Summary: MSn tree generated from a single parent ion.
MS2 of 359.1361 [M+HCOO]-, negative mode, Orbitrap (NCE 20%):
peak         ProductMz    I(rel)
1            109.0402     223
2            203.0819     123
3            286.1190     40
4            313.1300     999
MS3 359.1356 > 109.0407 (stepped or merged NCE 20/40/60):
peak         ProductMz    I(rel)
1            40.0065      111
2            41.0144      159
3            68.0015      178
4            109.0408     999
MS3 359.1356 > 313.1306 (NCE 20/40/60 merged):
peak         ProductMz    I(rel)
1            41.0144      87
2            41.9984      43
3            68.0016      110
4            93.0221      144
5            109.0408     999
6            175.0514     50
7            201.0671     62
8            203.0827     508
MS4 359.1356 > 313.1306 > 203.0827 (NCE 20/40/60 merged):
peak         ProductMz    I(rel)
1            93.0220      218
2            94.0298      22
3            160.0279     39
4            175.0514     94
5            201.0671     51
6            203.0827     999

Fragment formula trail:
C17H19N4O5- -(C12H14N2O4)-> C5H5N2O-
C17H19N4O5- -(CH2O2)-> C16H17N4O3- -(C5H6N2O)-> C11H11N2O2-
1. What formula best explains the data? C16H18N4O3
2. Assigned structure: O=C(c1cncc(O)c1)N1CCCCC1c1noc(C2CC2)n1
